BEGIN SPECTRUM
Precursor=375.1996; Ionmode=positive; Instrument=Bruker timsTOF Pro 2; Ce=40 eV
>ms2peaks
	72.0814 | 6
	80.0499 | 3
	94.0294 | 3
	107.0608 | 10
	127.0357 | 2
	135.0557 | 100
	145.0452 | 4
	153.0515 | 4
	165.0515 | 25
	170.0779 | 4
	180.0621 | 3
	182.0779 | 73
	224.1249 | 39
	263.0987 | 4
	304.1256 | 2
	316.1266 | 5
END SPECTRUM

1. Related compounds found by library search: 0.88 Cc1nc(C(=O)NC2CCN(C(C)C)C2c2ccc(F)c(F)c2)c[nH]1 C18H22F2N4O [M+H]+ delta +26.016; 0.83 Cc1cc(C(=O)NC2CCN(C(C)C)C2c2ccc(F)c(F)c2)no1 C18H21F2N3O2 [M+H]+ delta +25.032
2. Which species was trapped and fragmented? [M+H]+
3. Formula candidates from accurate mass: C14H32ClFN4O2S (+1.3 ppm), C20H24F2N4O (+1.4 ppm), C22H27FO4 (+8.0 ppm), C19H32Cl2N2O (+8.4 ppm); 64 CHNOPSFCl formulas within 10 ppm
4. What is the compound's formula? C20H24F2N4O
5. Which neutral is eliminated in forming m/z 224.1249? C7H9N3O
6. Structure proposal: Cc1ncc(C(=O)NC2CCN(C(C)C)C2c2ccc(F)c(F)c2)c(C)n1
